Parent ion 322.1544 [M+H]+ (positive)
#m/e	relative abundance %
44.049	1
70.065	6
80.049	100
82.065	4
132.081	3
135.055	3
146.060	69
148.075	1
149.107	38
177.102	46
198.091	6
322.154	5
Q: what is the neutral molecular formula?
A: C19H19N3O2
Q: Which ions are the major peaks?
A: 198.091 C13H12NO+, 177.102 C10H13N2O+, 149.107 C9H13N2+, 146.060 C9H8NO+, 132.081 C9H10N+, 82.065 C5H8N+, 80.049 C5H6N+, 70.065 C4H8N+
Q: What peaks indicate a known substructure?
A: 70.065 = pyrrolinium (proline/pyrrolidine immonium)
Q: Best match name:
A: 2-(1H-pyrrol-1-yl)-1-(3-(quinolin-2-yloxy)pyrrolidin-1-yl)ethanone
Q: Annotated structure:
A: O=C(Cn1cccc1)N1CCC(Oc2ccc3ccccc3n2)C1
Q: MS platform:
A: Orbitrap ID-X
Q: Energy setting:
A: NCE 30
